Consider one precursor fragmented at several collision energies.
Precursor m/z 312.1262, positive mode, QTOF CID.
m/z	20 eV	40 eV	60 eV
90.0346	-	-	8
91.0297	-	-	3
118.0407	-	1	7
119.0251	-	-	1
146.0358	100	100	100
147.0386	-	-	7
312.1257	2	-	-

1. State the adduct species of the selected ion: [M+H]+
2. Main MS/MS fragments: 146.0358 C7H4N3O+
3. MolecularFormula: C16H14FN5O
4. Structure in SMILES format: O=C(Nc1c(F)cccc1NC1CC1)c1cnn2ncccc12
5. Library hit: N-[2-(cyclopropylamino)-6-fluorophenyl]pyrazolo[1,5-b]pyridazine-3-carboxamide
